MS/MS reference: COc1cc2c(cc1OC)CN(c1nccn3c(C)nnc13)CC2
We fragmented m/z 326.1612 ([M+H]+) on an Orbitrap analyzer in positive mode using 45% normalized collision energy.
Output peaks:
strong (>30%): 135.0661 146.0723 149.0693 162.0774 165.0909 177.0911
medium (5-30%): 162.0660 192.1020
